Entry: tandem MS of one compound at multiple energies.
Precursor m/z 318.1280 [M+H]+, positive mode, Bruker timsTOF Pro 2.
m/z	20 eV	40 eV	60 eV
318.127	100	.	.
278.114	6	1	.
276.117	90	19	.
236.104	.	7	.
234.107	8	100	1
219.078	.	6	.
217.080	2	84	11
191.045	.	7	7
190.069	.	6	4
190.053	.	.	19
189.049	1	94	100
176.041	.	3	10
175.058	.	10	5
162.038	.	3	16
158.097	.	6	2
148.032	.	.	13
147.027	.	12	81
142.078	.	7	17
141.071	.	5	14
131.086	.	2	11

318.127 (C16H20N3O2S+) dominates at low energy and 189.049 (C10H9N2S+) at high energy.
1. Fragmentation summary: 276.117 C14H18N3OS+; 234.107 C12H16N3S+; 217.080 C12H13N2S+; 189.049 C10H9N2S+; 176.041 C9H8N2S+; 162.038 C9H8NS+
2. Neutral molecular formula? C16H19N3O2S
3. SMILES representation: CC(=O)NCCCc1ccc(-c2csc(NC(C)=O)n2)cc1
